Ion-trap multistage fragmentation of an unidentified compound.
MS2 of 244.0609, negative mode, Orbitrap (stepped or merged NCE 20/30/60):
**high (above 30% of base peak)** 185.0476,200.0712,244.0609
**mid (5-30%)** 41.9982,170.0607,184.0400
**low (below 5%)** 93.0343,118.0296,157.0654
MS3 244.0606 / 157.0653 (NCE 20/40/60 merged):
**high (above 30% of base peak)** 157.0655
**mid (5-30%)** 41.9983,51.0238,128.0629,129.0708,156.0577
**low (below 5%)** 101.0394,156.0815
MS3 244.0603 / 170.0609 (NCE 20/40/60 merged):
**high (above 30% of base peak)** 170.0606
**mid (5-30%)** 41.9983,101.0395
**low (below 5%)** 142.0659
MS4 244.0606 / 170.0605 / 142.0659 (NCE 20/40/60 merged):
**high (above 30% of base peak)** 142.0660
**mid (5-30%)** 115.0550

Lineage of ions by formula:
C13H10NO4-, minus C2H2O3 gives C11H8NO-, minus CO gives C10H8N-
ADDUCT	[M-H]-
FORMULA	C13H11NO4
SMILES	COc1ccccc1-c1ccc(C(=O)O)c(=O)[nH]1
NAME	6-(2-methoxyphenyl)-2-oxo-1,2-dihydropyridine-3-carboxylic acid
